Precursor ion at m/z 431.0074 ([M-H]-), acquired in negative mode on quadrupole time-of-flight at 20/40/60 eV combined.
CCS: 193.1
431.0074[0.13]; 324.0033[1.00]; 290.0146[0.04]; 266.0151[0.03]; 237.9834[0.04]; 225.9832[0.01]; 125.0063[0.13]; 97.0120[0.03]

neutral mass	432.0136
candidate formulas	C17H18Cl2N2O3S2 (+2.5 ppm), C10H18Cl2F3N4O3PS (-4.5 ppm), C18H8Cl2F2N6O (+9.7 ppm); 368 CHNOPSFCl formulas within 10 ppm
formula	C17H18Cl2N2O3S2
fragments	324.0033 C15H12Cl2NOS-, 125.0063 C6H5OS-, 97.0120 C5H5S-
smiles	CS(=O)(=O)NCCc1ccc(C(=O)N2CCc3c(ccc(Cl)c3Cl)C2)s1
